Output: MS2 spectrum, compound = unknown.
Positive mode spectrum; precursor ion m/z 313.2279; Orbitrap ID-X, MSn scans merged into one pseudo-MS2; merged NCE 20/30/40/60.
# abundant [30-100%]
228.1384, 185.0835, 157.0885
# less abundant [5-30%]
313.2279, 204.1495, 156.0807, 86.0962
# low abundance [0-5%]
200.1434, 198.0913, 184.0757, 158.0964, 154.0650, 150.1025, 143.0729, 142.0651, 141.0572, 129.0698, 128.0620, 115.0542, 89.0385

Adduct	[M+H]+
Formula	C20H28N2O
Smiles	Cc1[nH]c2ccc(CCCC)cc2c(=O)c1CN1CCCCC1
